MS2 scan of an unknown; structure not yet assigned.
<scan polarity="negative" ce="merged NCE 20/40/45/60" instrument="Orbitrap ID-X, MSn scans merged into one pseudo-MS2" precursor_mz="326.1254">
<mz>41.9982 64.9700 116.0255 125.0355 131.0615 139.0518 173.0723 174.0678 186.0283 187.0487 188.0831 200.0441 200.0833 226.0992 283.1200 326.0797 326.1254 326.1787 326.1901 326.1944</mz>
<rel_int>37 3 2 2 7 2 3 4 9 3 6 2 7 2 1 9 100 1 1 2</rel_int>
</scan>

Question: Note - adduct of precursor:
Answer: [M-H]-
Question: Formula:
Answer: C16H17N5O3
Question: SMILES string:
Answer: CN1C(=O)NC2(CCN(C(=O)c3ccc4c(c3)ncn4C)C2)C1=O
